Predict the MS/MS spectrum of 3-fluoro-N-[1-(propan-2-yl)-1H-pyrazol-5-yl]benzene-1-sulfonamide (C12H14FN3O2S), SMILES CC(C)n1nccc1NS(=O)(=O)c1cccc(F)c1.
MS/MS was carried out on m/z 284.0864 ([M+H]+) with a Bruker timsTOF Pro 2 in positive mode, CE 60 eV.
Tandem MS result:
75.023; 10 C6H3+
82.040; 11 C3H4N3+
83.048; 100
95.030; 45 C6H4F+
115.002; 10 C5H4FS+
121.033; 23
122.040; 17
149.051; 39
